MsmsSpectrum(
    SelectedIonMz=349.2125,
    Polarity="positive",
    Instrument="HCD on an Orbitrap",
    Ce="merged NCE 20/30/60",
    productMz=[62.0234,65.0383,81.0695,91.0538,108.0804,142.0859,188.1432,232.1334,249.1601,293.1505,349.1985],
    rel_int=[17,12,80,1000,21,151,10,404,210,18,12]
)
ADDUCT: [M+H]+
NEUTRAL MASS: 348.2049
PRECURSOR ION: C19H29N2O4+
FRAGMENTS: 249.1601 C14H21N2O2+, 232.1334 C14H18NO2+, 142.0859 C7H12NO2+, 91.0538 C7H7+, 81.0695 C6H9+
NEUTRAL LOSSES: C5H8O2 (C5H8O2 (Boc group as isobutene + CO2)) to 249.1601
DIAGNOSTIC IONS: 91.0538 = benzyl/tropylium
FORMULA: C19H28N2O4
RDBE: 7
GROUPS: carbamate; benzene ring
SMILES: CC(C)(C)OC(=O)NC1CCCC(NC(=O)OCc2ccccc2)C1
